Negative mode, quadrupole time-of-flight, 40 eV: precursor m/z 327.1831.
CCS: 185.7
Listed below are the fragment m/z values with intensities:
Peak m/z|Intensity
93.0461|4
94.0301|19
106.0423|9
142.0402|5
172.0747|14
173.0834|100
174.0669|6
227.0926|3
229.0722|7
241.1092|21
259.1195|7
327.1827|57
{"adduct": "[M-H]-", "precursor_ion": "C18H23N4O2-", "formula": "C18H24N4O2", "rdbe": "9", "groups": "amide, pyridine, pyrazole", "name": "2-(cyclopentyloxy)-N-[3-methyl-1-(pyridin-4-yl)-1H-pyrazol-5-yl]butanamide", "smiles": "CCC(OC1CCCC1)C(=O)Nc1cc(C)nn1-c1ccncc1"}
